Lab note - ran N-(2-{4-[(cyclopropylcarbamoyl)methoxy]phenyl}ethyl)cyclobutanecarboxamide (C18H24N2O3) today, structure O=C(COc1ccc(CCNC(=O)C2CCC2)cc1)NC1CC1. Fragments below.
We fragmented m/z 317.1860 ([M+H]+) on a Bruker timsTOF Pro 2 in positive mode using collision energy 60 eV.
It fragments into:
70.065   14, 77.039   75, 79.054   21, 91.055   29, 93.070   19, 98.061   7, 102.047   3, 103.055   100, 105.070   35, 107.050   3, 115.055   8, 120.057   4, 120.081   8, 121.065   52, 132.081   5, 133.065   14
Ion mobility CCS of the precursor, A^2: 172.3
